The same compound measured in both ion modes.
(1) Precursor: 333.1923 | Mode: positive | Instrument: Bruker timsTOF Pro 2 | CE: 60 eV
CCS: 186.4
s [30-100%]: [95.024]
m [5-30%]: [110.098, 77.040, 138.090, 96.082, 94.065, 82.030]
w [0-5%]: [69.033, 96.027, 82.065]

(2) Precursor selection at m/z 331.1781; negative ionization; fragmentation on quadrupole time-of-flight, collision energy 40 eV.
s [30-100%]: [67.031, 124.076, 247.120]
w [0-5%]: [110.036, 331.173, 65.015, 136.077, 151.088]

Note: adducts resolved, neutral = 332.1850 from 333.1923 as [M+H]+, 332.1854 from 331.1781 as [M-H]-.
Formula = C17H24N4O3
Fragments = from the [M-H]- precursor, 247.120 C12H15N4O2-, 124.076 C7H10NO-, 110.036 C4H4N3O-, 67.031 C3H3N2-, 65.015 C3HN2-
Smiles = c1cc(C(=O)NC2CCC(=O)NC2C2CC2)n(C2CCOCC2)n1
Name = N-[(2S,3R)-2-cyclopropyl-6-oxopiperidin-3-yl]-1-(oxan-4-yl)-1H-pyrazole-5-carboxamide
